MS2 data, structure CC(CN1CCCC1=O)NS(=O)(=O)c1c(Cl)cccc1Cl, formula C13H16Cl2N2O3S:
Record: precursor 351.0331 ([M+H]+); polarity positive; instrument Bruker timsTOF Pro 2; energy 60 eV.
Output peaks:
big peaks (above 30% of base peak) | 98.0975 [C6H12N+]; 126.0923 [C7H12NO+]
mid-size peaks (5-30%) | 69.0347 [C4H5O+]; 96.0822 [C6H10N+]; 98.0614 [C5H8NO+]; 108.9843 [C6H2Cl+]; 125.1082 [C7H13N2+]
